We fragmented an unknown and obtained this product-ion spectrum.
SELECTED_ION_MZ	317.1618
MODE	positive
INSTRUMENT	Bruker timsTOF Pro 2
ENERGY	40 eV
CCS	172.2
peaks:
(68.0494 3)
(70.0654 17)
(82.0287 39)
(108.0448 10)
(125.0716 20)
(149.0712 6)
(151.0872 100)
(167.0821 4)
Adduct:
[M+H]+
Exact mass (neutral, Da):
316.1535
Which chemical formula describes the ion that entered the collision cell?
C16H21N4O3+
MS2 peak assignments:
151.0872 C8H11N2O+; 125.0716 C6H9N2O+; 82.0287 C4H4NO+
Deduce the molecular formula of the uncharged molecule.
C16H20N4O3
Unsaturation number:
9
Connectivity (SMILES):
CC(=O)NCc1cc(OC2CCN(Cc3cocn3)C2)ccn1
Can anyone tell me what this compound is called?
N-{[4-({1-[(1,3-oxazol-4-yl)methyl]pyrrolidin-3-yl}oxy)pyridin-2-yl]methyl}acetamide
